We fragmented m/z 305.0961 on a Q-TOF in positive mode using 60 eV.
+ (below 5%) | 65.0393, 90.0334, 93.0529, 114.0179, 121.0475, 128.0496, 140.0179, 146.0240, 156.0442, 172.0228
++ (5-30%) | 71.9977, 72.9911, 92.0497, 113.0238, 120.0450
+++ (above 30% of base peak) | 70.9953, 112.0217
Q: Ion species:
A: [M+H]+
Q: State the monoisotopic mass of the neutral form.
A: 304.0882
Q: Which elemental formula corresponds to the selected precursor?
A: C15H17N2O3S+
Q: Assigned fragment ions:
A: 120.0450 C7H6NO+; 112.0217 C5H6NS+; 92.0497 C6H6N+
Q: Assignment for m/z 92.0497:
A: C6H6N+
Q: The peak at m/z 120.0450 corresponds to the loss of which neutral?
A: C8H11NO2S
Q: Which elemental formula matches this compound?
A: C15H16N2O3S
Q: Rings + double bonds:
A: 9
Q: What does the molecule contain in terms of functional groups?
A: ester; amide; benzene ring; thiazole
Q: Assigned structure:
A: CCOC(=O)c1ccccc1NC(=O)Cc1csc(C)n1
